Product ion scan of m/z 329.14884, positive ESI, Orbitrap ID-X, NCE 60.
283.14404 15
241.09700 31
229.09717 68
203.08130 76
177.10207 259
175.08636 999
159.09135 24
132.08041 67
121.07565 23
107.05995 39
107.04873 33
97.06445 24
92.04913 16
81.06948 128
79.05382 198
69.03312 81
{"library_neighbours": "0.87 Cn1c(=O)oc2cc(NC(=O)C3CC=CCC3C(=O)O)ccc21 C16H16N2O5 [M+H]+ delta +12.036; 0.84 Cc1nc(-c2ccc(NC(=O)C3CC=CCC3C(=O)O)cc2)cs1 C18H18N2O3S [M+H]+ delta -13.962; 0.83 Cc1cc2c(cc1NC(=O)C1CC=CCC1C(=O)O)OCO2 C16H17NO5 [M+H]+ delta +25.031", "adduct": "[M+H]+", "formula": "C18H20N2O4", "fragments": "229.09717 C13H13N2O2+, 203.08130 C11H11N2O2+, 177.10207 C10H13N2O+, 175.08636 C10H11N2O+, 132.08041 C9H10N+, 81.06948 C6H9+, 79.05382 C6H7+, 69.03312 C4H5O+", "smiles": "O=C(O)C1CC=CCC1C(=O)Nc1ccc(N2CCCC2=O)cc1"}
